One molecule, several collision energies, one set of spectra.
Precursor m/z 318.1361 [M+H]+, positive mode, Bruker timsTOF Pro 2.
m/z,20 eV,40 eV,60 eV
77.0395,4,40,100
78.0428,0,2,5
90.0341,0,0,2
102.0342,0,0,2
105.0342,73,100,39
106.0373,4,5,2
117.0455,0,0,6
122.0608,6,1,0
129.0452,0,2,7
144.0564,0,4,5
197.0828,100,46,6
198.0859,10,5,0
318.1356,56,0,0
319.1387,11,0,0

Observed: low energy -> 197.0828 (C11H9N4+) base peak; high energy -> 77.0395 (C6H5+) base peak.
{"fragments": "197.0828 C11H9N4+; 105.0342 C7H5O+; 77.0395 C6H5+", "formula": "C18H15N5O", "smiles": "CC(NC(=O)c1ccccc1)c1nc2c3ccccc3ncn2n1"}
